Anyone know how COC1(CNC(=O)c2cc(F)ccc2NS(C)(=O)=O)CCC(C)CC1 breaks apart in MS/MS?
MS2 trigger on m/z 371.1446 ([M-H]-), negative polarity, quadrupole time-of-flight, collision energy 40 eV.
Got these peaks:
#,peak_mz,RA,assignment
1,109.0325,0.03,
2,110.0405,0.41,C6H5FN-
3,172.9953,0.05,C6H4FNO2S-
4,188.0188,0.06,C7H7FNO2S-
5,243.1298,0.02,C15H16FN2-
6,261.1408,1.00,C15H18FN2O-
7,293.1675,0.79,C16H22FN2O2-
8,339.1175,0.02,C16H20FN2O3S-
9,371.1447,0.19,C17H24FN2O4S-
CCS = 184.4
